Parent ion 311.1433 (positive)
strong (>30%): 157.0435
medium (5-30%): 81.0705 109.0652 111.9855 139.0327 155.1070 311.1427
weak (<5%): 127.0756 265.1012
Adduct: [M+H]+
Formula: C15H22N2O3S
Precursor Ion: C15H23N2O3S+
Rdbe: 6
Groups: ester; amide; thiazole
Smiles: CCOC(=O)C1CCC(N(CC)C(=O)c2cscn2)CC1
Instrument: Bruker timsTOF Pro 2
Collision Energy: 20 eV
